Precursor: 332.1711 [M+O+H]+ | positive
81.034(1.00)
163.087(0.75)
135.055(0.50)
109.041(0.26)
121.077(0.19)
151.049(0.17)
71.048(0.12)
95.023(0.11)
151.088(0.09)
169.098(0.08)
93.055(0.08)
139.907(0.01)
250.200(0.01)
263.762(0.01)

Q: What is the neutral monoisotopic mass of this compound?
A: 315.1695
Q: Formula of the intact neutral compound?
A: C16H21N5O2
Q: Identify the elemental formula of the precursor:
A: C16H22N5O3+
Q: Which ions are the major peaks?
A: 163.087 C9H11N2O+, 151.088 C8H11N2O+, 135.055 C7H7N2O+, 121.077 C7H9N2+, 109.041 C5H5N2O+, 95.023 C4H3N2O+, 81.034 C5H5O+, 71.048 C4H7O+
Q: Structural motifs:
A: amide, pyrazole
Q: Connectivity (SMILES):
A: n1ccc(C2OCCC2CNC(=O)c2cc(C3CC3)[nH]n2)n1C
Q: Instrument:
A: Bruker timsTOF Pro 2
Q: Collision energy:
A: 40 eV
Q: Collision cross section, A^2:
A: 182.6
